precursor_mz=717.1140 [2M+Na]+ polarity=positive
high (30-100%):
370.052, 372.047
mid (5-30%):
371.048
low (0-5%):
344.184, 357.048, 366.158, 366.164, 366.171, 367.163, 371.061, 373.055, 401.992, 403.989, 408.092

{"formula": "C15H14ClN5OS", "precursor_ion": "C30H28Cl2N10NaO2S2+", "instrument": "Bruker timsTOF Pro 2", "collision_energy": "20/40/60 eV combined", "ccs": "244.1"}
